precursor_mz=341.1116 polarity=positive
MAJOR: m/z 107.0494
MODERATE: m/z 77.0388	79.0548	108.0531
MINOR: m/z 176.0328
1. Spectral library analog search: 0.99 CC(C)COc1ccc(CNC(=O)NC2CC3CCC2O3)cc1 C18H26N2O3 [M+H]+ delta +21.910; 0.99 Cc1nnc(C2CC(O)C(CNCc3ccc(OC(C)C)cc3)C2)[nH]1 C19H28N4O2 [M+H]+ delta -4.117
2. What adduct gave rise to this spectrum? [M+H]+
3. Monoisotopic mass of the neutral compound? 340.1035
4. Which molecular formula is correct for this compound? C16H15F3N2O3
5. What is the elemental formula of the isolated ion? C16H16F3N2O3+
6. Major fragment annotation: 107.0494 C7H7O+, 77.0388 C6H5+
7. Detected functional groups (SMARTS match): amide, phenol, benzene ring, pyridine, trifluoromethyl
8. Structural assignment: CN(Cc1cccc(O)c1)C(=O)c1cccc(OCC(F)(F)F)n1
9. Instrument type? Bruker timsTOF Pro 2
10. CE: 40 eV
11. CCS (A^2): 175.2
